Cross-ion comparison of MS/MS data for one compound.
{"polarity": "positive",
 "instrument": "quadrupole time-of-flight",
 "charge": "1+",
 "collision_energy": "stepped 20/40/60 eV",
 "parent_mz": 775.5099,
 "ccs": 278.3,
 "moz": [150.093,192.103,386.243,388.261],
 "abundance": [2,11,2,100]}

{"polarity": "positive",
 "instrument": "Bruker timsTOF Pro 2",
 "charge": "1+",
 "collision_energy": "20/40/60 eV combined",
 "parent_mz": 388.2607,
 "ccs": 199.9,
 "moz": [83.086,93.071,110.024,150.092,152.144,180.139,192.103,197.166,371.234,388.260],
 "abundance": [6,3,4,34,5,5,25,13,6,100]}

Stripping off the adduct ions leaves 387.2513 from 775.5099 as [2M+H]+; 387.2534 from 388.2607 as [M+H]+.
Empirical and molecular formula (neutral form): C22H33N3O3. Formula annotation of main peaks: from the [2M+H]+ precursor, 388.261 C22H34N3O3+, 192.103 C11H14NO2+. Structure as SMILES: C1CN(C(=O)c2c(C3CCCCC3)noc2C)CC2CCC(CC(N)=O)CC12.
